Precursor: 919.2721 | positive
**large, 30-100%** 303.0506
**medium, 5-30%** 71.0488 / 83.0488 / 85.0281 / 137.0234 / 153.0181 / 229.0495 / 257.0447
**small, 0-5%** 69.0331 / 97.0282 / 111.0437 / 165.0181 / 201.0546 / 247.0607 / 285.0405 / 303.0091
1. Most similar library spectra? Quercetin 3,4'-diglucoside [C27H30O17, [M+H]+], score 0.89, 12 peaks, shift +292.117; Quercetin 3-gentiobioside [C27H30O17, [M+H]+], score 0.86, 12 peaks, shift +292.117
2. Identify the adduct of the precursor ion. [M+H]+
3. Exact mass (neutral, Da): 918.2641
4. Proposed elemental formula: C39H50O25
5. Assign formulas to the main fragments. 303.0506 C15H11O7+, 85.0281 C4H5O2+, 83.0488 C5H7O+
6. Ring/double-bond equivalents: 15
7. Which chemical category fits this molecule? Flavonoid glycosides
8. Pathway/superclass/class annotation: Shikimates and Phenylpropanoids / Flavonoids
9. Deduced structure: CC1OC(OCC2OC(Oc3c(-c4ccc(O)c(O)c4)oc4cc(O)cc(O)c4c3=O)C(OC3OC(C)C(O)C(OC4OC(CO)C(O)C(O)C4O)C3O)C(O)C2O)C(O)C(O)C1O
10. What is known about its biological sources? Monteverdia aquifolia
11. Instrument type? Orbitrap ID-X
12. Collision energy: NCE 60%
